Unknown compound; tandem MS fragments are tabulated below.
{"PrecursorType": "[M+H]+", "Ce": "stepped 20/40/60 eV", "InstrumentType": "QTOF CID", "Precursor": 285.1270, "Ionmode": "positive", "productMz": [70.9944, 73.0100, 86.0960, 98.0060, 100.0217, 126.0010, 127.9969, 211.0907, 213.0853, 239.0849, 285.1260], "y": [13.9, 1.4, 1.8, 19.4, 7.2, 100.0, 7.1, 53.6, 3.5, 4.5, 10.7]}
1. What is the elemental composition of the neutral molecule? C13H20N2O3S
2. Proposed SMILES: CCOC(=O)C(C)(NC(=O)c1scnc1C)C(C)C
